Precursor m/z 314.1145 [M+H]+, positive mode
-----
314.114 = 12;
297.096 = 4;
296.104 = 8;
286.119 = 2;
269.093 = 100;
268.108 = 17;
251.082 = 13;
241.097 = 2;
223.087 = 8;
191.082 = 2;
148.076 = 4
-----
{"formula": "C16H15N3O4", "precursor_ion": "C16H16N3O4+", "fragments": "296.104 C16H14N3O3+; 269.093 C15H13N2O3+; 268.108 C15H14N3O2+; 251.082 C15H11N2O2+; 223.087 C14H11N2O+; 148.076 C9H10NO+", "groups": "carboxylic acid, amide, benzene ring, pyridine", "smiles": "CC(NC(=O)c1ccc(C(=O)O)nc1)(C(N)=O)c1ccccc1", "name": "5-[(1-carbamoyl-1-phenylethyl)carbamoyl]pyridine-2-carboxylic acid", "instrument": "Bruker timsTOF Pro 2", "collision_energy": "20 eV", "ccs": "179.6"}
